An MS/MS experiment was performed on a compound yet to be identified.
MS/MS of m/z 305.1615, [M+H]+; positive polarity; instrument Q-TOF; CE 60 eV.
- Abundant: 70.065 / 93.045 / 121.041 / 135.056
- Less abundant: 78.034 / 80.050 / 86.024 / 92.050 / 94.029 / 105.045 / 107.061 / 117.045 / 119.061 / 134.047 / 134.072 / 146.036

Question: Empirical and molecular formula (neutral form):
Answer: C15H20N4O3
Question: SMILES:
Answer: CCOC1CCN(C(=O)Nc2cn(C)nc2-c2ccco2)C1
